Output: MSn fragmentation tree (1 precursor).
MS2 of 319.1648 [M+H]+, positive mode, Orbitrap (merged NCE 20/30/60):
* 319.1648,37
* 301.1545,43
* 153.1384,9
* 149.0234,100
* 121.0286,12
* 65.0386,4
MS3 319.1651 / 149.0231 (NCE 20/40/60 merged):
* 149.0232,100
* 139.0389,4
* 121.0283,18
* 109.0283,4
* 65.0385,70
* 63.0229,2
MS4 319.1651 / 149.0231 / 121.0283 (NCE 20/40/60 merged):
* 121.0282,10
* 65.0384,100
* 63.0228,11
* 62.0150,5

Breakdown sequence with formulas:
C17H23N2O4+, minus C9H18N2O gives C8H5O3+, minus CO gives C7H5O2+
Question: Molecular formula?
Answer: C17H22N2O4
Question: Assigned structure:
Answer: C1CC1C(O)CN1CCN(C(=O)c2ccc3c(c2)OCO3)CC1
